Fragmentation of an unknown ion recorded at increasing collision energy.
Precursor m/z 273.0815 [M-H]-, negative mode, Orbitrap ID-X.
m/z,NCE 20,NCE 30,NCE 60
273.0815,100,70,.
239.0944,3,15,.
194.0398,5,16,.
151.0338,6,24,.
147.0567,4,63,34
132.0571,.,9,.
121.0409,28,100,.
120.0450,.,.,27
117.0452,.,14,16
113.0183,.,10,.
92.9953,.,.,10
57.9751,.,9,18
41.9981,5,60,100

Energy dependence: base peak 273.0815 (C13H13N4OS-) at low CE -> 41.9981 (CNO-) at high CE.
Key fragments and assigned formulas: 194.0398 C8H8N3OS-, 151.0338 C7H7N2S-, 147.0567 C8H7N2O-, 121.0409 C6H5N2O-, 120.0450 C7H6NO-, 117.0452 C7H5N2-, 113.0183 C4H5N2S-, 41.9981 CNO-
Which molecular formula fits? C13H14N4OS
Molecular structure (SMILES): Nc1nc2c(s1)CC(NC(=O)c1ccncc1)CC2
